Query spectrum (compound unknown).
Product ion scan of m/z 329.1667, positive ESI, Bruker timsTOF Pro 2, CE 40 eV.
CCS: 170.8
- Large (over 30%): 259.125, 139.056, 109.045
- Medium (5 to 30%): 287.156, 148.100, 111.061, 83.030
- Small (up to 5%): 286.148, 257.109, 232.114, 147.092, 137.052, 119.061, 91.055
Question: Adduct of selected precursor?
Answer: [M+H]+
Question: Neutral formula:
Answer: C19H21FN2O2
Question: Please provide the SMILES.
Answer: COc1ccc(F)cc1CN1CCCN(C(C)=O)c2ccccc21
